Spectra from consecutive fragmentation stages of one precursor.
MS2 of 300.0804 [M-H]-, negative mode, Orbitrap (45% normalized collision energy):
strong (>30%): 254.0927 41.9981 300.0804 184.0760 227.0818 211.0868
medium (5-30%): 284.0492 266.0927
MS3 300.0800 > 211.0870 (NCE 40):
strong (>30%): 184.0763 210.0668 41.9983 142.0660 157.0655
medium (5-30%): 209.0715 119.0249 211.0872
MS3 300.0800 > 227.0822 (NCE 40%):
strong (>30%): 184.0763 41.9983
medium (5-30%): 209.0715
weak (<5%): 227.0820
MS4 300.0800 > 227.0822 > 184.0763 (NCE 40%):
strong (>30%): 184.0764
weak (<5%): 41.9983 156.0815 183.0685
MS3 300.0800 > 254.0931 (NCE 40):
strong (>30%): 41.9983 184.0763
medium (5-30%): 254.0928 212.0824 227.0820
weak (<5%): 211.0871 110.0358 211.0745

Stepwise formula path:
C15H14N3O2S- -(C2H3NOS)-> C13H11N2O-
C15H14N3O2S- -(CH2S)-> C14H12N3O2-
1. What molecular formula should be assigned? C15H15N3O2S
2. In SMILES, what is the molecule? C1(c2ccc(C)cc2)CC(=O)Nc2[nH]c(SC)nc(=O)c21
3. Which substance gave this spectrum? 5-(4-methylphenyl)-2-(methylsulfanyl)-3H,4H,5H,6H,7H,8H-pyrido[2,3-d]pyrimidine-4,7-dione
